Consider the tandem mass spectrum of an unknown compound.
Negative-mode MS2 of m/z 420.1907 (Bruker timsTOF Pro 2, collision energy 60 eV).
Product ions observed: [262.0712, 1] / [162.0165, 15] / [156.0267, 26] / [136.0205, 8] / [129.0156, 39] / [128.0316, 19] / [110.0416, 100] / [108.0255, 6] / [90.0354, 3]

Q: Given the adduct [M-H]-, what is the neutral mass? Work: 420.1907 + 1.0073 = 421.1980 Da.
110 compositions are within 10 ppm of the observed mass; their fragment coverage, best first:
C22H26F3N3O2 +0.6 ppm, 100%
C17H24FN9O3 -1.5 ppm, 100%
C16H28FN5O7 +1.7 ppm, 100%
Tie-break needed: C22H26F3N3O2 = C17H24FN9O3 on fragment coverage. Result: C22H26F3N3O2 (+0.6 ppm, RDBE 10).
Sub-formulas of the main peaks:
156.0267 C7H4F2NO-, loss of C15H21FN2O
136.0205 C7H3FNO-, loss of C15H22F2N2O
129.0156 C6H3F2O-, loss of C16H22FN3O
128.0316 C6H4F2N-, loss of C16H21FN2O2
Identified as CC1CCCN(Cc2ccccc2CNC(=O)Cn2cc(C(F)(F)F)ccc2=O)C1 (molecular formula C22H26F3N3O2).
